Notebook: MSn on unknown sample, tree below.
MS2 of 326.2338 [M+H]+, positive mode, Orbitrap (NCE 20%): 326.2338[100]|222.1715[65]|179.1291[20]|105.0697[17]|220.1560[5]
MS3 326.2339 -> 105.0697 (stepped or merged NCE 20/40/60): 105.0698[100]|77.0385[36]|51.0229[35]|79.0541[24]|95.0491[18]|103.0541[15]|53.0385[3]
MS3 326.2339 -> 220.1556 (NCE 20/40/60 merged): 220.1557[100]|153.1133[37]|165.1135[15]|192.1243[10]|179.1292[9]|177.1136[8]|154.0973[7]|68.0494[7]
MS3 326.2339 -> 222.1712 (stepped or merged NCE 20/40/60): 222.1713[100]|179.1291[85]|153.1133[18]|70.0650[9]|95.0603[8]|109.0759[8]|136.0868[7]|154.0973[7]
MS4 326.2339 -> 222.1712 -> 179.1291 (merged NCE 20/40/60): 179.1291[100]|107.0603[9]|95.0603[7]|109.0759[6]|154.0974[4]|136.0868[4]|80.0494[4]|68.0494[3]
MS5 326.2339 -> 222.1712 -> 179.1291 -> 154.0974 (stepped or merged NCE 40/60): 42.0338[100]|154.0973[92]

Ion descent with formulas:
C19H28N5+ -(C11H19N5)-> C8H9+
C19H28N5+ -(C8H10)-> C11H18N5+
C19H28N5+ -(C8H8)-> C11H20N5+ -(C2H5N)-> C9H15N4+
{"formula": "C19H27N5", "smiles": "Cc1cc(N(C)C)nc(N2CCN(C(C)c3ccccc3)CC2)n1"}
